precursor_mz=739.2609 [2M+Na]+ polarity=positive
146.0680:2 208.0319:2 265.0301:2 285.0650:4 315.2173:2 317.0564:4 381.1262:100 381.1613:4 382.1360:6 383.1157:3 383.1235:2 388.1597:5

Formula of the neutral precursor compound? C19H22N2O3S
Assigned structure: CS(=O)(=O)c1ccc(CNC(=O)NC2CC(c3ccccc3)C2)cc1
Which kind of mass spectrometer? Bruker timsTOF Pro 2
Energy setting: 60 eV
Collision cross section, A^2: 268.8
